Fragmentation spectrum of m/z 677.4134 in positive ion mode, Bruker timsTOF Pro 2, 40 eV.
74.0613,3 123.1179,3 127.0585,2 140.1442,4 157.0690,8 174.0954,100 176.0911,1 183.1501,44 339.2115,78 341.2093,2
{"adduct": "[2M+H]+", "formula": "C18H30N2O2S", "groups": "urea; thioether", "smiles": "O=C(NC1CCCC(C2CC2)C1)NC1CCOC2(CCSC2)C1", "name": "1-(3-cyclopropylcyclohexyl)-3-{6-oxa-2-thiaspiro[4.5]decan-9-yl}urea"}
